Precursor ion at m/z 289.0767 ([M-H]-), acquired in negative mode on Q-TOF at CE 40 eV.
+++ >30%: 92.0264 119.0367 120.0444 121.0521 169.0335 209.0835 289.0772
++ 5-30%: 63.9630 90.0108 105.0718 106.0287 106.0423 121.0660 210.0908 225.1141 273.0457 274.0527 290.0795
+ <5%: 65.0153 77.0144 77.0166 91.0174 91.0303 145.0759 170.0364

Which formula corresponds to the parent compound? C13H14N4O2S. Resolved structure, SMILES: CCc1cccc(S(=O)(=O)Nc2c(C#N)cnn2C)c1.
